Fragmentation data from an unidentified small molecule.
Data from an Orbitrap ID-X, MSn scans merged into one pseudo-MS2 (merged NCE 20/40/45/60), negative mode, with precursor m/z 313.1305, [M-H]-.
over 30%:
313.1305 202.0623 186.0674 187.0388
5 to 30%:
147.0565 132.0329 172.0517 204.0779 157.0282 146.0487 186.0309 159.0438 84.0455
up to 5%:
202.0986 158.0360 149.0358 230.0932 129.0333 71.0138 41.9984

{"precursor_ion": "C16H17N4O3-", "formula": "C16H18N4O3", "rdbe": "10", "groups": "amide; benzene ring; imidazole", "smiles": "CCc1nocc1CN(C)C(=O)c1ccc2[nH]c(=O)n(C)c2c1"}
